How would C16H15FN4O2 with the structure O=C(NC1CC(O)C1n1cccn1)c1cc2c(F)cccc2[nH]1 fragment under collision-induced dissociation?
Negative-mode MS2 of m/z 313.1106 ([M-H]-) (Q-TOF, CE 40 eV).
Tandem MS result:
114.035 5
133.034 3
134.041 100
177.047 6
203.063 7
227.063 3
CCS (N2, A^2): 173.8
